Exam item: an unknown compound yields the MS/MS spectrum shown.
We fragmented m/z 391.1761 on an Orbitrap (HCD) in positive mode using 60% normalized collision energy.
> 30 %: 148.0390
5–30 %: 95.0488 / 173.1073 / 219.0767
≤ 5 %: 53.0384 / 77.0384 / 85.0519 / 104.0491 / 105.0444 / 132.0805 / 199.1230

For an [M+H]+ ion, the uncharged species has mass 391.1761 - 1.0073 = 390.1688 Da.
Accurate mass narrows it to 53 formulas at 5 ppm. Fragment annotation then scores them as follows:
C12H20F2N10O3 +0.1 ppm, 100%
C22H22N4O3 -0.9 ppm, 100%
C13H24FN8O3P -1.2 ppm, 100%
C14H24ClFN8O2 -1.7 ppm, 99%
C15H28ClN6O2P -3.0 ppm, 99%
Equal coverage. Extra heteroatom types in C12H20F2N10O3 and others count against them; C22H22N4O3 stands (-0.9 ppm, RDBE 14).
Key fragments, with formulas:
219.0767 C11H11N2O3+, loss of C11H12N2
173.1073 C11H13N2+, loss of C11H10N2O3
148.0390 C8H6NO2+, loss of C14H17N3O
105.0444 C6H5N2+, loss of C16H18N2O3
104.0491 C7H6N+, loss of C15H17N3O3
Rough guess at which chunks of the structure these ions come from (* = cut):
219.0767 *CCNC(=O)Cn1c(=O)oc2ccccc21
173.1073 *n1nc(C)c(-c2ccccc2)c1C
148.0390 *Cn1c(=O)oc2ccccc21
105.0444 *Cn1nc(C)c(*)c1C
Candidate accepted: Cc1nn(CCNC(=O)Cn2c(=O)oc3ccccc32)c(C)c1-c1ccccc1, C22H22N4O3.
